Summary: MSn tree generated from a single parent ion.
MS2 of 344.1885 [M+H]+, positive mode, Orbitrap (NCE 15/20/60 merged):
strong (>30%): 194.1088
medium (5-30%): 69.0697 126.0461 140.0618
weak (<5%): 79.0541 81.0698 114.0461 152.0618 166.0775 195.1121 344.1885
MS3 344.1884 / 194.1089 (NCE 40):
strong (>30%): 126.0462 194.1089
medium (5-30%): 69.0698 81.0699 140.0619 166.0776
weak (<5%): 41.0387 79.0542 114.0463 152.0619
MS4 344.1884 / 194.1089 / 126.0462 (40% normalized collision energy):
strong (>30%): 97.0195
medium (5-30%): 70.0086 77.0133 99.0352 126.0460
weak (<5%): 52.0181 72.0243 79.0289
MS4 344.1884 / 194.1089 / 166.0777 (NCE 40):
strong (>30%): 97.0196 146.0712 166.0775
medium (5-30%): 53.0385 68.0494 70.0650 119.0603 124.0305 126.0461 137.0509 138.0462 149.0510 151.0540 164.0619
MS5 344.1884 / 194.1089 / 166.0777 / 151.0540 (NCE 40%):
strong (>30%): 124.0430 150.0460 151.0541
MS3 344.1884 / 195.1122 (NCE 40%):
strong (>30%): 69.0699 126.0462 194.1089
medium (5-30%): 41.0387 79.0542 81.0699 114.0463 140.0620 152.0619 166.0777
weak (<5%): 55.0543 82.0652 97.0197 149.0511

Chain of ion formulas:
C18H23FN5O+, minus C8H10N2O gives C10H13FN3+, minus C5H8 gives C5H5FN3+
C18H23FN5O+, minus C8H10N2O gives C10H13FN3+, minus C2H4 gives C8H9FN3+, minus CH3 gives C7H6FN3+
Molecular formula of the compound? C18H22FN5O. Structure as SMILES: Fc1cncnc1N1CCC(COc2cc(C3CCC3)ncn2)CC1.
